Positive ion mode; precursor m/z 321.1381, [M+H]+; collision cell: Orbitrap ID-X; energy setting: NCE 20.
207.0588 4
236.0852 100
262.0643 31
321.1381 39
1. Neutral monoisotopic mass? 320.1307
2. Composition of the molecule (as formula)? C15H20N4O2S
3. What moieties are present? urea, piperidine, thiophene
4. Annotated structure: CC(C)NC(=O)N1CCCC(c2nnc(-c3cccs3)o2)C1
